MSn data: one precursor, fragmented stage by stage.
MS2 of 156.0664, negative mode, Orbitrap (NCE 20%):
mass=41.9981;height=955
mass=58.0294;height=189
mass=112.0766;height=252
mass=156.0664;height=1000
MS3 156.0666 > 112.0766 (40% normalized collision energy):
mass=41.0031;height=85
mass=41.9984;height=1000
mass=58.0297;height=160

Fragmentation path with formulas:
C7H10NO3- -(CO2)-> C6H10NO-
adduct: [M-H]-
formula: C7H11NO3
smiles: O=C(O)CC1CCCC(=O)N1
